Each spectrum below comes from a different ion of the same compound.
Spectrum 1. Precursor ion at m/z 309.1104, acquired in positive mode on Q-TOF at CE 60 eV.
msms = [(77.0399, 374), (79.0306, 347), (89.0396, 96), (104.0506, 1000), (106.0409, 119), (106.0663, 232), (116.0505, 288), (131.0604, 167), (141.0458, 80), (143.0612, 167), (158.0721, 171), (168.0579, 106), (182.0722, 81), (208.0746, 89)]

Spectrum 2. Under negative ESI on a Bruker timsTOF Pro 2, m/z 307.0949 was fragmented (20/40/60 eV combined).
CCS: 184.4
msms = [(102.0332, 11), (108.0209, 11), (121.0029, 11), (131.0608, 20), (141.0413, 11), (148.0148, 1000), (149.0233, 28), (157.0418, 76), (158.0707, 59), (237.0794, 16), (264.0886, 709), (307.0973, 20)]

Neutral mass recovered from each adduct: 308.1031 from 309.1104 as [M+H]+, 308.1022 from 307.0949 as [M-H]-.
{"formula": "C15H12N6O2", "fragments": "from the [M-H]- precursor, 264.0886 C14H10N5O-; 158.0707 C9H8N3-; 148.0148 C6H2N3O2-", "smiles": "NC(=O)c1nccnc1C(=O)Nc1cnn(-c2ccccc2)c1"}
